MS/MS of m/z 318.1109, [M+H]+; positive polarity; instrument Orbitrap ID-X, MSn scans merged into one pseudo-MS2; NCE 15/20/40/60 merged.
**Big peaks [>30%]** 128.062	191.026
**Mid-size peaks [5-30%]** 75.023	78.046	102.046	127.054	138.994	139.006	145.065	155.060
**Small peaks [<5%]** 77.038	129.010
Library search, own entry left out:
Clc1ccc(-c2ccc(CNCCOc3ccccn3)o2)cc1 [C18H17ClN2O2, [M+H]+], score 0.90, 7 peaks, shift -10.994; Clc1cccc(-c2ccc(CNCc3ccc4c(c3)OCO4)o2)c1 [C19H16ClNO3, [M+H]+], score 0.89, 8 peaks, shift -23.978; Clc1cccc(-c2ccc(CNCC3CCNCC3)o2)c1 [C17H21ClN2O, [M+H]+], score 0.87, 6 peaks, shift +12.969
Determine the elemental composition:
C15H16ClN5O
Anything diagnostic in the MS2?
77.038 = phenyl
Predicted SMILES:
CCCn1nnnc1NCc1ccc(-c2ccccc2Cl)o1
Which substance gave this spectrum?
N-{[5-(2-chlorophenyl)furan-2-yl]methyl}-1-propyl-1H-tetrazol-5-amine
